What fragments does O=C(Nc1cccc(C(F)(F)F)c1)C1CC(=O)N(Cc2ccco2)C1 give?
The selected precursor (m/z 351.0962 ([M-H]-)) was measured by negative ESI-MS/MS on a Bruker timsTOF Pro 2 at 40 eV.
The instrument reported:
# Short, ≤ 5 %
150.0557 [C8H8NO2-]
# Medium, 5–30 %
178.0507 [C9H8NO3-] 351.0958 [C17H14F3N2O3-] 241.0360 [C11H6F3NO2-] 145.0270 [C7H4F3-]
# Tall, > 30 %
160.0377 [C7H5F3N-] 242.0435 [C11H7F3NO2-] 214.0482 [C10H7F3NO-]
Ion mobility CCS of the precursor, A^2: 181.6
